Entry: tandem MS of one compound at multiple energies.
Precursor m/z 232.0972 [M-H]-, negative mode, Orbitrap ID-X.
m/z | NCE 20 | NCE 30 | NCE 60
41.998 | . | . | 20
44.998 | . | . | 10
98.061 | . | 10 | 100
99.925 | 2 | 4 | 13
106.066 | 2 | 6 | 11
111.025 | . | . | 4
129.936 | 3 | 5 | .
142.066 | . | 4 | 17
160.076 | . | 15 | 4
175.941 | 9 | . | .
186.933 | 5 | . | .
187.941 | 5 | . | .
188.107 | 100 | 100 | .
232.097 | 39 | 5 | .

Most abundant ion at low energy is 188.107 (C12H14NO-); at high energy it is 98.061 (C5H8NO-).
fragments	188.107 C12H14NO-; 160.076 C10H10NO-; 142.066 C10H8N-; 106.066 C7H8N-; 98.061 C5H8NO-; 44.998 CHO2-; 41.998 CNO-
formula	C13H15NO3
smiles	Cc1ccc(C(=O)O)cc1NC(=O)C1CCC1
